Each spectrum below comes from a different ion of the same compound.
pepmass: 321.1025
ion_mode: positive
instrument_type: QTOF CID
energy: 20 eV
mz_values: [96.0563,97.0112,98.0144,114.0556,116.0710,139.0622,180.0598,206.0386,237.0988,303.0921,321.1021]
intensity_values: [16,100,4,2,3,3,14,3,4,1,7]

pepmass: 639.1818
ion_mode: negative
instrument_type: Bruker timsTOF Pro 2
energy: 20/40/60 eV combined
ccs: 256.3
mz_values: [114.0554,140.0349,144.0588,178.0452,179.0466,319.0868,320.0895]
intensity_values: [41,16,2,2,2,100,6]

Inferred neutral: 320.0952 from 321.1025 as [M+H]+; 320.0945 from 639.1818 as [2M-H]-
Q: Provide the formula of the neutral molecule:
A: C14H16N4O3S
Q: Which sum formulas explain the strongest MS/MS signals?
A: from the [2M-H]- precursor, 319.0868 C14H15N4O3S-, 140.0349 C6H6NO3-, 114.0554 C5H8NO2-
Q: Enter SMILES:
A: O=C(Nc1ccnn1Cc1cccs1)NC1CC(C(=O)O)C1
